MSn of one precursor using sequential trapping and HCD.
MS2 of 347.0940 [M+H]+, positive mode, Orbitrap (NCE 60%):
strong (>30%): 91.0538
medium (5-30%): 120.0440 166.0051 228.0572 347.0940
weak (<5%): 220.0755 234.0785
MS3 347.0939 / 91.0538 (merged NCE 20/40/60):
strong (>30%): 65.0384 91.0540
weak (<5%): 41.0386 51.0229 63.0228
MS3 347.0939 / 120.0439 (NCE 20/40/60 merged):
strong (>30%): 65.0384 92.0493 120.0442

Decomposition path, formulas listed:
C21H16ClN2O+, minus C14H9ClN2O gives C7H7+
formula	C21H15ClN2O
smiles	O=c1c2ccccc2nc(Cc2ccccc2)n1-c1ccccc1Cl
name	2-benzyl-3-(2-chlorophenyl)-4(3H)-quinazolinone
